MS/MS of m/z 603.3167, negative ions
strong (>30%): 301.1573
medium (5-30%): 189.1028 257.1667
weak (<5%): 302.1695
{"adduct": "[2M-H]-", "neutral_mass": "302.1630", "formula": "C17H22N2O3", "fragments": "301.1573 C17H21N2O3-; 257.1667 C16H21N2O-; 189.1028 C11H13N2O-", "groups": "carboxylic acid, amide, pyridine", "smiles": "CC(C)c1cccc(C(=O)NC2CC3CC(C(=O)O)CC32)n1", "instrument": "Bruker timsTOF Pro 2", "collision_energy": "stepped 20/40/60 eV", "ccs": "243.7"}
